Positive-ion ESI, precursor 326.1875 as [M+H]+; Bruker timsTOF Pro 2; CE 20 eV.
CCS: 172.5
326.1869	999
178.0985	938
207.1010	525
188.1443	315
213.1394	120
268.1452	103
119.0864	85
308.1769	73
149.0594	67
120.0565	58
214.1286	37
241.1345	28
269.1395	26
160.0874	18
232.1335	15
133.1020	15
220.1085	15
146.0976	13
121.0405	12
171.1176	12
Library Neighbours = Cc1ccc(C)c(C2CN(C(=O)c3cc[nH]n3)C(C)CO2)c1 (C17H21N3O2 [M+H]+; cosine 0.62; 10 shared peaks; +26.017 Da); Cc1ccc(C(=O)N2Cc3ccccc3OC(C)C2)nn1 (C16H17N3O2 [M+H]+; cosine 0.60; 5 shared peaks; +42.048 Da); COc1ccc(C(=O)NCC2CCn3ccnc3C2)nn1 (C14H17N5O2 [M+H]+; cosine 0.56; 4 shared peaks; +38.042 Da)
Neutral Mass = 325.1790
Formula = C19H23N3O2
Smiles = Cc1ccc(C)c(C2CN(C(=O)c3ccc(C)nn3)C(C)CO2)c1
Name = 2-(2,5-dimethylphenyl)-5-methyl-4-(6-methylpyridazine-3-carbonyl)morpholine
